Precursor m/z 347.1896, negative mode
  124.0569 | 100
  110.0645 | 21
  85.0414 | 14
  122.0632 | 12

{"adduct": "[M-H]-", "candidate_formulas": "C17H32O5S (-0.5 ppm), C18H25FN4O2 (+2.1 ppm), C15H26F6N2 (-9.0 ppm); 35 CHNOPSFCl formulas within 10 ppm", "formula": "C18H25FN4O2", "fragments": "124.0569 C7H7FN-; 85.0414 C3H5N2O-", "rdbe": "8", "groups": "amide, aniline nitrogen, urea, benzene ring, piperidine, pyrrolidine, aryl fluoride", "smiles": "Cc1ccc(F)c(N2CCCC(NC(=O)C3CCCN3C(N)=O)C2)c1", "name": "(2S)-N2-[1-(2-fluoro-5-methylphenyl)piperidin-3-yl]pyrrolidine-1,2-dicarboxamide", "instrument": "Bruker timsTOF Pro 2", "collision_energy": "60 eV", "ccs": "186.1"}
